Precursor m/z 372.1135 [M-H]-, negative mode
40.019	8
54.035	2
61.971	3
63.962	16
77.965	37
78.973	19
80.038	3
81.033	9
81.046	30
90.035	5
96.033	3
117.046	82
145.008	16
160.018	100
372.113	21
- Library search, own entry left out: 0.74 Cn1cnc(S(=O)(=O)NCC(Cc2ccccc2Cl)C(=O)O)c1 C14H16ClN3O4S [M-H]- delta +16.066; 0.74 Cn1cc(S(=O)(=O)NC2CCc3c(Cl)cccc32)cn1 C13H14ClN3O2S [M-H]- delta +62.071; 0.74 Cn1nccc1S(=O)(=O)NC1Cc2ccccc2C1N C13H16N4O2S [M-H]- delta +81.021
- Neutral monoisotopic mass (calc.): 373.1209
- Based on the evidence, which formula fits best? C17H19N5O3S
- Which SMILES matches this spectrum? S(=O)(=O)(c1cn(C)cn1)N1CCC(C(=O)Nc2cccc(C#N)c2)CC1
- Which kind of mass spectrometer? Orbitrap ID-X, MSn scans merged into one pseudo-MS2
- CE: stepped or merged NCE 20/40/45/60
